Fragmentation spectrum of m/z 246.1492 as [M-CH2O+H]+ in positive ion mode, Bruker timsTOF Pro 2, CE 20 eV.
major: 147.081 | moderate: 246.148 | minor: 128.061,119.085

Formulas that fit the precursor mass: C9H21N7OS (-1.2 ppm), C16H21NO3 (+1.3 ppm), C14H23F2NS (+2.0 ppm), C11H21F4NO2 (+6.0 ppm), C14H18FN5 (-7.8 ppm); 9 CHNOPSFCl formulas within 10 ppm
Composition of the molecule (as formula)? C16H21NO3
Report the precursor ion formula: C15H20NO2+
Q: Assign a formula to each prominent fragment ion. 147.081 C10H11O+
Substructures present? amide, methoxy, benzene ring
What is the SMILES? COc1ccc2c(c1)CC(NC(=O)C1CCOC1)CC2
